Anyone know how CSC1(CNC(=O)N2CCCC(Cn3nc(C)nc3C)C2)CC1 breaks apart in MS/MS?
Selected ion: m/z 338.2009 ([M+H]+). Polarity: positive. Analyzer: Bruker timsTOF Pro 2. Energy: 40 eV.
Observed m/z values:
           peak_mz Relative intensity
           79.0543                 25
           81.0697                 48
           98.0716                 37
           98.0966                154
          101.0420                 24
          195.1609                 91
          221.1402                999
Ion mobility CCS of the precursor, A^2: 180.4
